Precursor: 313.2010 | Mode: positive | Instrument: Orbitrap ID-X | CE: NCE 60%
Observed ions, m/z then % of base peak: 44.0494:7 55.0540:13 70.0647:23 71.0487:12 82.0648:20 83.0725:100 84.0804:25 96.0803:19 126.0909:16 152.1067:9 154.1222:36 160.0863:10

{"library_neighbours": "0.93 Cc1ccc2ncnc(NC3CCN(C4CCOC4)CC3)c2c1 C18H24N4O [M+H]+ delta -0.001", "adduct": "[M+NH4]+", "formula": "C18H21N3O", "precursor_ion": "C18H25N4O+", "fragments": "160.0863 C9H10N3+, 96.0803 C6H10N+, 84.0804 C5H10N+, 83.0725 C5H9N+, 82.0648 C5H8N+, 70.0647 C4H8N+, 55.0540 C4H7+, 44.0494 C2H6N+", "smiles": "CCc1[nH]ccc1C(=O)N1CCN(C2CC2)c2ccccc21"}
